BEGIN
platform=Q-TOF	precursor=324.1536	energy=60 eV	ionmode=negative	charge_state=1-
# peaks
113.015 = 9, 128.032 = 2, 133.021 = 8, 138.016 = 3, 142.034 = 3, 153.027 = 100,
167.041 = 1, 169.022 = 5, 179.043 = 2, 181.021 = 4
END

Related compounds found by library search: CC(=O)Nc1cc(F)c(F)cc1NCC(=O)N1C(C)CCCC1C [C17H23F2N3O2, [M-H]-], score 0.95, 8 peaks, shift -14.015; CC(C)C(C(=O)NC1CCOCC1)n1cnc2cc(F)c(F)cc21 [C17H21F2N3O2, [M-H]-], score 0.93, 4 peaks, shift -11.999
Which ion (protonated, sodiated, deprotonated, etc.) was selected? [M-H]-
Formula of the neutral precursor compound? C16H21F2N3O2
Exercise: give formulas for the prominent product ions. 169.022 C7H3F2N2O-, 153.027 C7H3F2N2-, 133.021 C7H2FN2-
In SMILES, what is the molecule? CC(=O)Nc1cc(F)c(F)cc1NCC(=O)N1CCCC(C)C1
Which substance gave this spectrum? N-(4,5-difluoro-2-{[2-(3-methylpiperidin-1-yl)-2-oxoethyl]amino}phenyl)acetamide
